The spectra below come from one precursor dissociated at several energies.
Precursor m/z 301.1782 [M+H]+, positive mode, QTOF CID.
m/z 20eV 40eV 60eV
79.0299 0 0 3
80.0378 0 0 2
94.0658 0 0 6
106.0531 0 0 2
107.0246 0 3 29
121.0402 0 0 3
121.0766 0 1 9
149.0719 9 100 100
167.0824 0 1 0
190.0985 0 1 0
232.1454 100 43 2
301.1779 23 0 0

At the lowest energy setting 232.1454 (C13H18N3O+) is the base peak; at the highest, 149.0719 (C8H9N2O+) is.
Question: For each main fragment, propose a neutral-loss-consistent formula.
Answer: 232.1454 C13H18N3O+, 149.0719 C8H9N2O+, 107.0246 C5H3N2O+
Question: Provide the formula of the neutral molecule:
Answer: C15H20N6O
Question: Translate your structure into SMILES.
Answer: O=C(c1cn2c(n1)CCCC2)N1CCCC1Cn1ccnn1
Question: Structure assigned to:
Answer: 1-{[(2S)-1-{5H,6H,7H,8H-imidazo[1,2-a]pyridine-2-carbonyl}pyrrolidin-2-yl]methyl}-1H-1,2,3-triazole
